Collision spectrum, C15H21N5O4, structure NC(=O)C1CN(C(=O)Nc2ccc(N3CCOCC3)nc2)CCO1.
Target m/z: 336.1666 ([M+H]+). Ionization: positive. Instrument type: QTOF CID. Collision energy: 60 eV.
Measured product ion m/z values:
Peak m/z: 86.060,91.029,119.024,135.056,136.052,160.051,162.067,206.093
intensity: 0.052,0.070,0.510,0.156,0.086,0.145,1.000,0.148
